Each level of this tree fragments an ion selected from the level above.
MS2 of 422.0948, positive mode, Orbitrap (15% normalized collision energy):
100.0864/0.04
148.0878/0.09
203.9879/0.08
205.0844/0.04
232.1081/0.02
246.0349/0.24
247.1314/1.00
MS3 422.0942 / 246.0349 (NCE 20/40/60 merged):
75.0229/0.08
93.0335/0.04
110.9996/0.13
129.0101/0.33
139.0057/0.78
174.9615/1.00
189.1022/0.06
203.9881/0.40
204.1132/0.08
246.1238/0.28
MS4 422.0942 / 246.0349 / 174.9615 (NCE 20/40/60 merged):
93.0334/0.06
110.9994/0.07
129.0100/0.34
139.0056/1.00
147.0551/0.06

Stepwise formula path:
C19H21ClN3O4S+, minus C9H8N2O2 gives C10H13ClNO2S+, minus C4H9N gives C6H4ClO2S+
adduct	[M+H]+
formula	C19H20ClN3O4S
name	4-chloro-N-isopropyl-N-{[3-(4-methoxyphenyl)-1,2,4-oxadiazol-5-yl]methyl}benzenesulfonamide
smiles	COc1ccc(-c2noc(CN(C(C)C)S(=O)(=O)c3ccc(Cl)cc3)n2)cc1
